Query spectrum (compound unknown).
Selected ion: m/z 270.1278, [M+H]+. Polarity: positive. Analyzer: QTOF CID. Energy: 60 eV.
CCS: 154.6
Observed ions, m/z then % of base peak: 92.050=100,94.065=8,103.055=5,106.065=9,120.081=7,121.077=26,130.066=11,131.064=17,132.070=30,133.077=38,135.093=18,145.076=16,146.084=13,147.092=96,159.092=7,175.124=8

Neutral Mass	269.1198
Precursor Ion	C12H20N3O2S+
Fragments	147.092 C9H11N2+, 133.077 C8H9N2+, 132.070 C8H8N2+, 121.077 C7H9N2+, 92.050 C6H6N+
Formula	C12H19N3O2S
Rdbe	5
Groups	aniline nitrogen, sulfonamide, pyridine, piperidine
Smiles	Cc1cccc(N2CCCC(NS(C)(=O)=O)C2)n1
